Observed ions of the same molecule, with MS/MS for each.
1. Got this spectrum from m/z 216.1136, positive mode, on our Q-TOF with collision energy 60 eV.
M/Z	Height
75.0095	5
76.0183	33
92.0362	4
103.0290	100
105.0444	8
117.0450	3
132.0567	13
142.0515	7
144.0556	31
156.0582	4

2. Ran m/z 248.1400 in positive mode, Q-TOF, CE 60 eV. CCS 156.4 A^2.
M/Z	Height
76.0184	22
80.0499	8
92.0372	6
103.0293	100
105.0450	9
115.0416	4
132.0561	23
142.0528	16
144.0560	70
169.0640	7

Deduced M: 247.1325 from 216.1136 as [M+H-CH3OH]+; 247.1327 from 248.1400 as [M+H]+.
Molecular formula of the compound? C13H17N3O2
Major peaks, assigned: from the [M+H-CH3OH]+ precursor, 144.0556 C8H6N3+, 132.0567 C7H6N3+, 105.0444 C6H5N2+, 103.0290 C6H3N2+, 76.0183 C5H2N+
Give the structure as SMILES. COCC1CC(OC)CN1c1ccc(C#N)cn1
